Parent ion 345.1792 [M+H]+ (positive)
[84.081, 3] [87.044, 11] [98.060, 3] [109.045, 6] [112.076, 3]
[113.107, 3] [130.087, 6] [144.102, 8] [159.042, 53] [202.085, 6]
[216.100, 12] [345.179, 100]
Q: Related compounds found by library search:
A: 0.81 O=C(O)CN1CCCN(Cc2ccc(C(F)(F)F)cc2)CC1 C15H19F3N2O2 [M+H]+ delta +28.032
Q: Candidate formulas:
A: C17H23F3N2O2 (+2.2 ppm), C15H28F3O3P (-2.6 ppm), C22H26ClF (+3.5 ppm), C15H28N4OS2 (+4.3 ppm), C15H31F2O2PS (-9.1 ppm); 50 CHNOPSFCl formulas within 10 ppm
Q: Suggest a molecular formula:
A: C17H23F3N2O2
Q: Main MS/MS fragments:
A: 216.100 C11H13F3N+; 202.085 C10H11F3N+; 159.042 C8H6F3+; 144.102 C7H14NO2+; 130.087 C6H12NO2+; 109.045 C7H6F+; 87.044 C4H7O2+; 84.081 C5H10N+
Q: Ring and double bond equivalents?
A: 6
Q: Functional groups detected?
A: carboxylic acid; tertiary amine; benzene ring; trifluoromethyl
Q: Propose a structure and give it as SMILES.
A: O=C(O)CCCN1CCCN(Cc2ccc(C(F)(F)F)cc2)CC1
Q: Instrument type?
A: Bruker timsTOF Pro 2
Q: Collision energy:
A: 20/40/60 eV combined
Q: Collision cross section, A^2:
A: 177.4
